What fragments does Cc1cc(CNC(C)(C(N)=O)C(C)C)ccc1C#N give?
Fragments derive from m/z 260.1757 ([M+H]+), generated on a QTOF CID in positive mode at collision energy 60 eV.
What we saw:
77.0390 (689, C6H5+), 101.0390 (28, C8H5+), 102.0350 (26, C7H4N+), 102.0467 (71, C8H6+), 103.0546 (999, C8H7+), 128.0504 (70, C9H6N+), 130.0658 (682, C9H8N+)
